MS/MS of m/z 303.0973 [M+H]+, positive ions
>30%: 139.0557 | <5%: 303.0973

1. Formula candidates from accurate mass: C21H12F2 (-2.3 ppm), C8H17ClF2N6S (+2.7 ppm), C16H15FN2OS (+3.7 ppm), C10H17F3N2O3S (-3.9 ppm); 24 CHNOPSFCl formulas within 5 ppm
2. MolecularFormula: C16H15FN2OS
3. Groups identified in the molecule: methoxy; thioether; benzene ring; imidazole; aryl fluoride
4. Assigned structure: COc1ccc(CSc2nc3ccccc3n2C)cc1F
5. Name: 2-[(3-fluoro-4-methoxybenzyl)sulfanyl]-1-methyl-1H-benzimidazole
6. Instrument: Orbitrap ID-X
7. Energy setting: NCE 15
